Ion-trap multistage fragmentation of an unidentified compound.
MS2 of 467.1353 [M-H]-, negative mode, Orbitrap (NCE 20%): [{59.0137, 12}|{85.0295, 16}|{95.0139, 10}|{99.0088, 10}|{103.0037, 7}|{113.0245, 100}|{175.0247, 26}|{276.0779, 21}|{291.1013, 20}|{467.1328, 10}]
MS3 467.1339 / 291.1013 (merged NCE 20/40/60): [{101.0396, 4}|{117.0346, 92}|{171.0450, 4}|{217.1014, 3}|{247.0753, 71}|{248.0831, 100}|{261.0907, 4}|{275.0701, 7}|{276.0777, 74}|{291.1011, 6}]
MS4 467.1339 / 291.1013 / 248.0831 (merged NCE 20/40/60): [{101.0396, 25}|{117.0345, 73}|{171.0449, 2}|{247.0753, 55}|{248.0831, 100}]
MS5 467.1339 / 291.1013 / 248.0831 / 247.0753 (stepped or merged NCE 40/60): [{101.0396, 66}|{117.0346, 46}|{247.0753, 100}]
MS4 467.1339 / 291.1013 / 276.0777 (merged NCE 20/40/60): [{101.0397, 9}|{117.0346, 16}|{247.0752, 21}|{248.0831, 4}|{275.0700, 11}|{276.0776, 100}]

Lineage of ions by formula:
C25H23O9-, minus C6H8O6 gives C19H15O3-, minus C2H3O gives C17H12O2-, minus H gives C17H11O2-
C25H23O9-, minus C6H8O6 gives C19H15O3-, minus CH3 gives C18H12O3-
FORMULA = C25H24O9
NAME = Echoside B
SMILES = COc1c(-c2ccccc2)cc(OC2OC(C(=O)O)C(O)C(O)C2O)c(-c2ccccc2)c1O
